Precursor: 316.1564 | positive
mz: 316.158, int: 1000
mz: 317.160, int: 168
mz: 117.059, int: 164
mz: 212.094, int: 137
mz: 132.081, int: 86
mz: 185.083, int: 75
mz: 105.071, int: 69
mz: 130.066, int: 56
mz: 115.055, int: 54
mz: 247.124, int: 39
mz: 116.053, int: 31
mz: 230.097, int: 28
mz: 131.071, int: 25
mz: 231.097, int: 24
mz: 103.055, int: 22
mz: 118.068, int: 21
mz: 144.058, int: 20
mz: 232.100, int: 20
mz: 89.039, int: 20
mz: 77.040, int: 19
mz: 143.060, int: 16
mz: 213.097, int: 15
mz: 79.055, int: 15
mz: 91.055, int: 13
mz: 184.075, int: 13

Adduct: [M+H]+
Formula: C19H17N5
Fragments: 212.094 C11H10N5+, 185.083 C10H9N4+, 132.081 C9H10N+, 130.066 C9H8N+, 117.059 C8H7N+, 115.055 C9H7+, 105.071 C8H9+
Smiles: Cc1nnc2c3ccccc3c(N3CCc4ccccc4C3)nn12
Instrument: Bruker timsTOF Pro 2
Collision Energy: stepped 20/40/60 eV
Ccs: 175.5
